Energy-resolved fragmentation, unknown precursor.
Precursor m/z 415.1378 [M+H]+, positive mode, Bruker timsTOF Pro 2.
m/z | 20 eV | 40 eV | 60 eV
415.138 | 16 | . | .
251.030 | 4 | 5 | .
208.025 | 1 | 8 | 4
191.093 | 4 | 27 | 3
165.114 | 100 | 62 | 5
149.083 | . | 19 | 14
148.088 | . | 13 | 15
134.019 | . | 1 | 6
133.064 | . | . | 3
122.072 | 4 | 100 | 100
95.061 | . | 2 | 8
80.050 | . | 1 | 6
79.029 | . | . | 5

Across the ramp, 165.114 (C8H13N4+) is the base peak at the low end and 122.072 (C6H8N3+) at the high end.
{"formula": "C19H22N6OS2", "smiles": "Cc1nc(-c2ccc(CCNC(=O)N3CCN(c4ncccn4)CC3)s2)cs1"}
